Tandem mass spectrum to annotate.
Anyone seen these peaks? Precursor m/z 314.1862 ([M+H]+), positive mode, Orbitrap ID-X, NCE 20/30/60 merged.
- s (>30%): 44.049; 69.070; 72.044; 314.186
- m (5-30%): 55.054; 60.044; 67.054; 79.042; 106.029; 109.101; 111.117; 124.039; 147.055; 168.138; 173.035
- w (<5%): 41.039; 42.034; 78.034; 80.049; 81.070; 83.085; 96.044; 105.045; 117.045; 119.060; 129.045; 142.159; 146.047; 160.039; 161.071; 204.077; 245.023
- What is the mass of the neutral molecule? 313.1790
- Annotate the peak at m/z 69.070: C5H9+
- How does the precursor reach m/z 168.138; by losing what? C8H6N2O
- Predicted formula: C18H23N3O2
- Candidate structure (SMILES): CN(CCC1CCCCC1)C(=O)c1cc(-c2cccnc2)on1
